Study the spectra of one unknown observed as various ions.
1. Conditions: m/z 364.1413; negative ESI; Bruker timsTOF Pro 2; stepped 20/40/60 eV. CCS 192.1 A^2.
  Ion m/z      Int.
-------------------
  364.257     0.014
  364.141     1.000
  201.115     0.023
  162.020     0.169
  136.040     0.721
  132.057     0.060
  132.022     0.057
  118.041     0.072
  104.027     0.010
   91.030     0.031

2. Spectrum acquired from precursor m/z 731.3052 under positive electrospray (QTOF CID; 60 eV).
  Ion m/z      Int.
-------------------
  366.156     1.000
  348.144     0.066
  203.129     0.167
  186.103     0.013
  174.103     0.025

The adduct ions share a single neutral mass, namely 365.1486 from 364.1413 as [M-H]-, 365.1490 from 731.3052 as [2M+H]+.
Chemical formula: C19H19N5O3
Main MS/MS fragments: from the [M-H]- precursor, 162.020 C8H4NO3-; 136.040 C7H6NO2-; 132.057 C7H6N3-; 118.041 C6H4N3-
Structure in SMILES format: O=C(Cc1ccc([N+](=O)[O-])cc1)N1CCCC(c2nnc3ccccn23)C1
What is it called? 2-(4-nitrophenyl)-1-(3-{[1,2,4]triazolo[4,3-a]pyridin-3-yl}piperidin-1-yl)ethan-1-one
